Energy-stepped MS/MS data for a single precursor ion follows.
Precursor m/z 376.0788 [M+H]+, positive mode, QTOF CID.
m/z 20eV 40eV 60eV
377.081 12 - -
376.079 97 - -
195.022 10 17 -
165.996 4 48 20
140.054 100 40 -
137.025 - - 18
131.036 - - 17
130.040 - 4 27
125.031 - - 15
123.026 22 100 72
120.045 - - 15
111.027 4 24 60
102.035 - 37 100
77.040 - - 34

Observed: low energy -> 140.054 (C7H10NS+) base peak; high energy -> 102.035 (C7H4N+) base peak.
Molecular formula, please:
C17H17N3O3S2
Structure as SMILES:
s1ccc2c1CCN(C(=O)CCNS(=O)(=O)c1ccc(C#N)cc1)C2
